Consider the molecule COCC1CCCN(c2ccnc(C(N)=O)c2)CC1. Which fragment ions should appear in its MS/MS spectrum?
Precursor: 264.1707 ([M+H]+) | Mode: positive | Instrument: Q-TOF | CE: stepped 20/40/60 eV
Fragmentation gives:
|mz|I(rel)|
|:---|:---|
|107.0616|56|
|121.0771|152|
|133.0769|20|
|145.0777|30|
|147.0929|22|
|151.0875|47|
|161.1081|29|
|187.1238|31|
|189.1394|238|
|219.1501|137|
|264.1715|999|
